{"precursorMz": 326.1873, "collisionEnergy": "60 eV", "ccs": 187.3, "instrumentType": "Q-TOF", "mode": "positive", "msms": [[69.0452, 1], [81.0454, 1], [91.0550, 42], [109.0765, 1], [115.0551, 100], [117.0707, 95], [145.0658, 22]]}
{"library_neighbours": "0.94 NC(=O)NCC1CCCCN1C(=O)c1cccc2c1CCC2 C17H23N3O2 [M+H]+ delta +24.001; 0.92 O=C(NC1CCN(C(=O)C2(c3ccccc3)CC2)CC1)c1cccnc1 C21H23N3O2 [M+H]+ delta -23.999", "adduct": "[M+H]+", "neutral_mass": "325.1790", "formula": "C19H23N3O2", "precursor_ion": "C19H24N3O2+", "fragments": "145.0658 C10H9O+; 117.0707 C9H9+; 115.0551 C9H7+; 91.0550 C7H7+", "diagnostic_ions": "91.0550 = benzyl/tropylium", "smiles": "CCn1cc(C2OCCC2NC(=O)c2cccc3c2CCC3)cn1"}
